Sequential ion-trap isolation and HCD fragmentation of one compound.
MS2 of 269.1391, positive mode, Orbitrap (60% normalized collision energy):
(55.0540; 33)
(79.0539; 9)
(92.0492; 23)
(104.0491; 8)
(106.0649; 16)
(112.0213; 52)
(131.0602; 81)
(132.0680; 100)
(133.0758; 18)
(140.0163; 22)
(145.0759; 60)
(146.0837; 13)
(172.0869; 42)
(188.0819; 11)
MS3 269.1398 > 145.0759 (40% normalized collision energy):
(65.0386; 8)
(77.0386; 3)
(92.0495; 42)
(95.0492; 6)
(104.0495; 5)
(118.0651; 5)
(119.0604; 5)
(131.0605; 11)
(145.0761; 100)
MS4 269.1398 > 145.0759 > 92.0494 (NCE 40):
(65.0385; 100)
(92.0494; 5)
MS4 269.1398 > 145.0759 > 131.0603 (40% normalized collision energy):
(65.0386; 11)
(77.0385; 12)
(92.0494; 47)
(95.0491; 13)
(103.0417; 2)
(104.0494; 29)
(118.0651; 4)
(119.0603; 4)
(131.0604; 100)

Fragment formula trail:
C15H17N4O+ -(C6H8N2O)-> C9H9N2+ -(C3H3N)-> C6H6N+
C15H17N4O+ -(C6H8N2O)-> C9H9N2+ -(CH2)-> C8H7N2+
ADDUCT: [M+H]+
FORMULA: C15H16N4O
SMILES: Cc1nc2ccccc2n1Cc1noc(C2(C)CC2)n1
